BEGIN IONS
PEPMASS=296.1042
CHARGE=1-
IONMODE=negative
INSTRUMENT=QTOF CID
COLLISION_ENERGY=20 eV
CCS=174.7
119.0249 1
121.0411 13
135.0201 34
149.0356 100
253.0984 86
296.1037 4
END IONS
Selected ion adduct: [M-H]-
Q: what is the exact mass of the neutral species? 297.1113
Suggest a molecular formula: C16H15N3O3
Assigned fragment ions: 149.0356 C7H5N2O2-, 135.0201 C6H3N2O2-, 121.0411 C6H5N2O-
Functional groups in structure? amide, benzene ring, pyridine
Elucidated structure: c1ccc2oc(=O)n(CC(=O)Nc3cccc(CC)c3)c2n1
Name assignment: N-(3-ethylphenyl)-2-{2-oxo-2H,3H-[1,3]oxazolo[4,5-b]pyridin-3-yl}acetamide
